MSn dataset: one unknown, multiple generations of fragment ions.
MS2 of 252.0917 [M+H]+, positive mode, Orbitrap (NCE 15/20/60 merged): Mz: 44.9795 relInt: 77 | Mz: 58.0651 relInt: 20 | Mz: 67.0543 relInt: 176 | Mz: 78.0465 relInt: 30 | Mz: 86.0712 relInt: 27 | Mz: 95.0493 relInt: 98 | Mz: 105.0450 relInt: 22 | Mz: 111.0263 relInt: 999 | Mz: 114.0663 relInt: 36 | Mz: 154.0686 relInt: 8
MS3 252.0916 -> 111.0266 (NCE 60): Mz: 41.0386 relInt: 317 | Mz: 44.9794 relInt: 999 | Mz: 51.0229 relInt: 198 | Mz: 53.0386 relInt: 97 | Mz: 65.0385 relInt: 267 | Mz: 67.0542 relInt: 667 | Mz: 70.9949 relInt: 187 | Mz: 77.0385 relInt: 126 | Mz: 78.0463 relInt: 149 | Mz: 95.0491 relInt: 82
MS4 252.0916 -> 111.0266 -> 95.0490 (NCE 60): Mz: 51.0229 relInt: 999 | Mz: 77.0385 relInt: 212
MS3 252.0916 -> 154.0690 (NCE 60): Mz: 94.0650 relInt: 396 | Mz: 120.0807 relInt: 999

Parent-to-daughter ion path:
C10H14N5OS+ -(C4H7N5O)-> C6H7S+
C10H14N5OS+ -(C2H2N4O)-> C8H12NS+
Write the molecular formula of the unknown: C10H13N5OS. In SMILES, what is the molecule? CC(c1cccs1)N(C)C(=O)Cn1cnnn1.
